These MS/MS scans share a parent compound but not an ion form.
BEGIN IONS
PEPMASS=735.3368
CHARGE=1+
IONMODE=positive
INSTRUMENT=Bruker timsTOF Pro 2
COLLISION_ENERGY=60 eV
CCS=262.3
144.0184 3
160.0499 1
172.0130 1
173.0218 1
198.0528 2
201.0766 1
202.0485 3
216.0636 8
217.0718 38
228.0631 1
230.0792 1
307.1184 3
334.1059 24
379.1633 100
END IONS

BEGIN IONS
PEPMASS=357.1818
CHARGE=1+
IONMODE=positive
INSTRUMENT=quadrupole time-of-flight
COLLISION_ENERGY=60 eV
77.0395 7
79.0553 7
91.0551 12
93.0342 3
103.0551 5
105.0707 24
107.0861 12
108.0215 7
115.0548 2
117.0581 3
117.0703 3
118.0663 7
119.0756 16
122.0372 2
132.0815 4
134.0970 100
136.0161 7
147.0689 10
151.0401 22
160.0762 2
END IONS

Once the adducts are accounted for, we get 356.1738 from 735.3368 as [2M+Na]+; 356.1745 from 357.1818 as [M+H]+.
Formula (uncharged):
C20H24N2O4
Main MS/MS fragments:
from the [M+H]+ precursor, 151.0401 C8H7O3+; 134.0970 C9H12N+; 119.0756 C8H9N+; 107.0861 C8H11+; 105.0707 C8H9+
Suggested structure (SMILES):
COc1cccc(C(=O)N(C)C)c1OCC(=O)Nc1ccc(C)cc1C
